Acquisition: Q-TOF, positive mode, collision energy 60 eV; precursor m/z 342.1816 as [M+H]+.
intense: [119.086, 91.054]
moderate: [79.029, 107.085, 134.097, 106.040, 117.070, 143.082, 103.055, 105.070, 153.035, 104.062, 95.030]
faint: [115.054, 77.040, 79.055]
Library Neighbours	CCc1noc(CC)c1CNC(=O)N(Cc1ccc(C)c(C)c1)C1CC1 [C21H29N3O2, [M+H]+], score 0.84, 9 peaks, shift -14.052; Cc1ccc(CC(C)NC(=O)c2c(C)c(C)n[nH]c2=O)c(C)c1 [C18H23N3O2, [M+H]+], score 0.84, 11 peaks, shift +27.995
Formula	C19H23N3O3
Groups	carboxylic acid, amide, benzene ring
Smiles	Cc1cccc(C)c1CN(CC(C)C)C(=O)c1cnc(C(=O)O)cn1
